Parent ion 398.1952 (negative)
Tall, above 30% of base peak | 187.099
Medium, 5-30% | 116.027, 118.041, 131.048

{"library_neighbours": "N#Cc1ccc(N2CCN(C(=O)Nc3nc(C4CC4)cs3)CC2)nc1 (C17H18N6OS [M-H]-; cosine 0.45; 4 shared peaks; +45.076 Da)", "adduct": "[M+HCOO]-", "neutral_mass": "353.1964", "formula": "C18H23N7O", "smiles": "Cc1c(C(C)NC(=O)N2CCN(c3ccc(C#N)cn3)CC2)cnn1C", "instrument": "Bruker timsTOF Pro 2", "collision_energy": "40 eV", "ccs": "201.3"}
